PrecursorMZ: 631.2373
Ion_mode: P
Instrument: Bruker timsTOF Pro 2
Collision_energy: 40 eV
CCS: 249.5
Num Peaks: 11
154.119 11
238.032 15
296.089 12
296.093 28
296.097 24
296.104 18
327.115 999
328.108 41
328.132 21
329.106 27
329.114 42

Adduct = [2M+Na]+
Formula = C16H20N2O2S
Precursor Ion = C32H40N4NaO4S2+
Name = N-(1-methoxypiperidin-4-yl)-N-methyl-1-benzothiophene-3-carboxamide
Smiles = CON1CCC(N(C)C(=O)c2csc3ccccc23)CC1
